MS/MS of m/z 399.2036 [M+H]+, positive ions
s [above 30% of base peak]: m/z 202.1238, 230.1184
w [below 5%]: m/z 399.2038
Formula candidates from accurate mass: C18H27FN4O5 (-0.6 ppm), C14H26N10O2S (+0.6 ppm), C21H26N4O4 (+2.3 ppm), C16H32FN2O6P (-4.7 ppm); 89 CHNOPSFCl formulas within 10 ppm
Best-fit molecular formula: C21H26N4O4
Identify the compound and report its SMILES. CC(C)CC(C(=O)N1CCCC2(C1)NC(=O)NC2=O)N1Cc2ccccc2C1=O
Title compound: 7-[(2R)-4-methyl-2-(1-oxo-2,3-dihydro-1H-isoindol-2-yl)pentanoyl]-1,3,7-triazaspiro[4.5]decane-2,4-dione
Instrument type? Bruker timsTOF Pro 2
Energy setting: 20 eV
CCS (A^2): 194.8
